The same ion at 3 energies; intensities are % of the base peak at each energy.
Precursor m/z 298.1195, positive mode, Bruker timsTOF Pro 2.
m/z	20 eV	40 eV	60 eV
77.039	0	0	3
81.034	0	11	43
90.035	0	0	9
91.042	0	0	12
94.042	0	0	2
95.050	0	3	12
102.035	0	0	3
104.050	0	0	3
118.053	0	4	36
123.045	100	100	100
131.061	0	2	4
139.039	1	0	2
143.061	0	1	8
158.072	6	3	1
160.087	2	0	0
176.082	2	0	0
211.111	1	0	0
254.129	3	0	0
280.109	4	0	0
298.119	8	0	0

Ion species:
[M+H]+
Product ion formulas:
118.053 C7H6N2+, 95.050 C6H7O+, 91.042 C6H5N+, 81.034 C5H5O+
Formula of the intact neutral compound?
C16H15N3O3
Inferred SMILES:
CC(=O)Nc1ccccc1-c1noc(-c2cc(C)oc2C)n1
